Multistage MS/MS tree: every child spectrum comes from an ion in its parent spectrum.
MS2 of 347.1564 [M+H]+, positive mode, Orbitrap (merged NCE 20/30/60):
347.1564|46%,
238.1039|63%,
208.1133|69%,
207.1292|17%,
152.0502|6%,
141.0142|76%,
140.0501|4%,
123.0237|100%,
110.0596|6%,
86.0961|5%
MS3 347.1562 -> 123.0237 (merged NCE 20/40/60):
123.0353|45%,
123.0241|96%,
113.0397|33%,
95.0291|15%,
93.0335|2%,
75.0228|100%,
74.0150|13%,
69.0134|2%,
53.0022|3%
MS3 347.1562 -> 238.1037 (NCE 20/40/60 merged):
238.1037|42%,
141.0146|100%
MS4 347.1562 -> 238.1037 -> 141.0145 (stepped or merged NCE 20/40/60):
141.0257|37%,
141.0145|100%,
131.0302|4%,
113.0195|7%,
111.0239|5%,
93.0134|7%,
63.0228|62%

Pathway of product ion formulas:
C19H21F2N2O2+ -(C12H17FN2O)-> C7H4FO+
1. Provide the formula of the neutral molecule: C19H20F2N2O2
2. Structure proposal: CC(C)(CNC(=O)c1ccccc1F)CNC(=O)c1ccccc1F
